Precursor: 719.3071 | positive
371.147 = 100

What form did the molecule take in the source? [2M+Na]+. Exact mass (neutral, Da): 348.1586. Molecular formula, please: C20H20N4O2. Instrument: Bruker timsTOF Pro 2. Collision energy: 20 eV. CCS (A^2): 264.8.
